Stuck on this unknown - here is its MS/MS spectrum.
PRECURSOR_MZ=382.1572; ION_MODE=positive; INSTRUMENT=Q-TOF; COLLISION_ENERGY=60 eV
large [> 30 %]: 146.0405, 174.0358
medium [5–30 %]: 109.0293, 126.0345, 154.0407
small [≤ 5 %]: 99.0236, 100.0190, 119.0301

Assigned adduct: [M+H]+. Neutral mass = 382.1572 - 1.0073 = 381.1499 Da.
Accurate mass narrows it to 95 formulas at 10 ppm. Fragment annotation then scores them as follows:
C18H21F2N3O4 -0.2 ppm, 100%
C13H19N9O5 -2.6 ppm, 100%
C21H20FN3O3 +2.8 ppm, 100%
Tied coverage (C21H20FN3O3 / C13H19N9O5). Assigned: C21H20FN3O3 | +2.8 ppm | RDBE 13
Peak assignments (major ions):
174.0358 C10H5FNO+, loss of C11H16N2O2
146.0405 C9H5FN+, loss of C12H16N2O3
The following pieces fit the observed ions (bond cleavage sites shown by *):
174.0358 *C(=O)c1cc(F)cc2cccnc12
146.0405 *c1cc(F)cc2cccnc12
Output: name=N-[1-(6-fluoroquinoline-8-carbonyl)piperidin-4-yl]-2-methylfuran-3-carboxamide; formula=C21H20FN3O3; smiles=Cc1occc1C(=O)NC1CCN(C(=O)c2cc(F)cc3cccnc23)CC1
